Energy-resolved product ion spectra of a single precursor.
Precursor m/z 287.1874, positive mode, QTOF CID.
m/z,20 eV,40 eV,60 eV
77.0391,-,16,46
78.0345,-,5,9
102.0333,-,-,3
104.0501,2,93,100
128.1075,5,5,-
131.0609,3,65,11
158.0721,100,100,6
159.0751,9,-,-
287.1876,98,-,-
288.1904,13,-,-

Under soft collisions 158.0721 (C9H8N3+) leads; under hard collisions 104.0501 (C7H6N+) leads.
adduct: [M+H]+
fragments: 158.0721 C9H8N3+; 104.0501 C7H6N+; 77.0391 C6H5+
formula: C16H22N4O
smiles: OCC1CCCCN(Cc2ccc(-n3cncn3)cc2)C1
name: (1-{[4-(1H-1,2,4-triazol-1-yl)phenyl]methyl}azepan-3-yl)methanol
